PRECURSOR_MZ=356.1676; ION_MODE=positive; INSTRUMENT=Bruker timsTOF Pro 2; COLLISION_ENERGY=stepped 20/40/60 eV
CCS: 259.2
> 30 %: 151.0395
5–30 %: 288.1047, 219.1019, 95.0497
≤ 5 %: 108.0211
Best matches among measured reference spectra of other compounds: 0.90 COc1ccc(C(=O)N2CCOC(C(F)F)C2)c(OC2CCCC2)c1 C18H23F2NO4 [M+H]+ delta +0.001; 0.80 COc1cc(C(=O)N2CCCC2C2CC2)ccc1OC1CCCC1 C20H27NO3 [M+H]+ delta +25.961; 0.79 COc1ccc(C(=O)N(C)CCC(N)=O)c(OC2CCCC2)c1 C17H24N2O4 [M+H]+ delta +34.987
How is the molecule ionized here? [M+H]+
Formula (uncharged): C18H23F2NO4
Major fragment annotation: 288.1047 C13H16F2NO4+, 219.1019 C13H15O3+, 151.0395 C8H7O3+
Predicted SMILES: COc1ccc(C(=O)N2CCOCC(F)(F)C2)c(OC2CCCC2)c1
